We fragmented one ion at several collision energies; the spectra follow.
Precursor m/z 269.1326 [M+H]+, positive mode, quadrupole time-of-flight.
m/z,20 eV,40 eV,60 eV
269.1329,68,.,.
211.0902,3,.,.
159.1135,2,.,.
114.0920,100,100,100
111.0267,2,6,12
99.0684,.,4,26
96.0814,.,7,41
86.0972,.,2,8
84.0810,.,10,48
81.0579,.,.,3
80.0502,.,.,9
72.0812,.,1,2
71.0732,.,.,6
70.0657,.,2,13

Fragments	114.0920 C6H12NO+, 111.0267 C6H7S+, 99.0684 C5H9NO+, 96.0814 C6H10N+, 84.0810 C5H10N+, 70.0657 C4H8N+
Formula	C13H20N2O2S
Smiles	O1CCN(CC(=O)NCCc2cccs2)CC1C
